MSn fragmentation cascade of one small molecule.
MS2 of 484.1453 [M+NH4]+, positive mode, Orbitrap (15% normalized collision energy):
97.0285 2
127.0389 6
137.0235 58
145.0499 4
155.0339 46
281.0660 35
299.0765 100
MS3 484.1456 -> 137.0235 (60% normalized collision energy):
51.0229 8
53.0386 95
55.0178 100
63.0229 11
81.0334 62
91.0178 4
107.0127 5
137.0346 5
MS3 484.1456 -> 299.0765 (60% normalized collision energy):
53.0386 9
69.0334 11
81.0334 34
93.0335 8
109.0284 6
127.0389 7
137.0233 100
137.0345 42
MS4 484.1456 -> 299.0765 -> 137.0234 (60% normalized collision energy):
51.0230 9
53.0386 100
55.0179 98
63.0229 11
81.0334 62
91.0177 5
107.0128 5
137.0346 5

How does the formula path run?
C21H26NO12+ -(C14H21NO9)-> C7H5O3+
C21H26NO12+ -(C8H11NO4)-> C13H15O8+ -(C6H10O5)-> C7H5O3+
1. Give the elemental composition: C21H22O12
2. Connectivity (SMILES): c1(C(=O)OCC2OC(Oc3ccc(C(=O)O)cc3OC)C(O)C(O)C2O)ccc(O)c(O)c1
